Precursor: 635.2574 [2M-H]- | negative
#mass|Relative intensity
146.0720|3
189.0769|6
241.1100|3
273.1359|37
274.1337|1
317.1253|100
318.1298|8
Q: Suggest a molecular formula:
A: C15H18N4O4
Q: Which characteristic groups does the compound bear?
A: carboxylic acid, amide, methoxy, pyridine, pyrrolidine, pyrazole
Q: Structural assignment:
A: COC1(C(=O)O)CCN(C(=O)c2cnc3c(c2)c(C)nn3C)C1
Q: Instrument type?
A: Bruker timsTOF Pro 2
Q: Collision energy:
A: 40 eV
Q: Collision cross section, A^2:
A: 238.9
